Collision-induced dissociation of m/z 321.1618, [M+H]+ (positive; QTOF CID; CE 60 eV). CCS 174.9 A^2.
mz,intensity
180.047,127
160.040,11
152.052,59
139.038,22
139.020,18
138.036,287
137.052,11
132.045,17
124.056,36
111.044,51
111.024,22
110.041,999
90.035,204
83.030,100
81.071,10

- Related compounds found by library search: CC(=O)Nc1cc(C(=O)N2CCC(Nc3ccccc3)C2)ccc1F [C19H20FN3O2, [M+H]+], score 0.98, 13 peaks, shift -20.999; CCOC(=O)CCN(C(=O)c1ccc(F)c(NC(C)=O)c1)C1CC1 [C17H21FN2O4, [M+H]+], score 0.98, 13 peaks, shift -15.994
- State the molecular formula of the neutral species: C17H21FN2O3
- Precursor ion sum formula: C17H22FN2O3+
- Annotate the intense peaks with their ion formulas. 180.047 C9H7FNO2+; 138.036 C7H5FNO+; 110.041 C6H5FN+
- Functional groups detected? amide; benzene ring; morpholine; aryl fluoride
- Candidate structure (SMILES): CC(=O)Nc1cc(C(=O)N2CCOC3CCCCC32)ccc1F
